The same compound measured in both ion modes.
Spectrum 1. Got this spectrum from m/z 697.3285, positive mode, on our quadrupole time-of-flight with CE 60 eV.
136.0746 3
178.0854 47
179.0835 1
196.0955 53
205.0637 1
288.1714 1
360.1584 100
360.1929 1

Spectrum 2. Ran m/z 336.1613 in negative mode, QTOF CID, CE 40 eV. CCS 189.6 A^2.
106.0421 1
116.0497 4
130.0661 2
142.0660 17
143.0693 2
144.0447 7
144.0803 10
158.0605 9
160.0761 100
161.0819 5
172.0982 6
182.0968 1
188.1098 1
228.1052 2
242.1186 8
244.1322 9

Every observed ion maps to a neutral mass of 337.1696 from 697.3285 as [2M+Na]+; 337.1686 from 336.1613 as [M-H]-.
- Molecular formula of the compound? C18H24FNO4
- Assigned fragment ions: from the [2M+Na]+ precursor, 360.1584 C18H24FNNaO4+; 196.0955 C8H15NNaO3+; 178.0854 C10H12NO2+
- Which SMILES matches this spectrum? CC(Cc1ccccc1F)C(=O)N(CCC(=O)O)CC1CCCO1
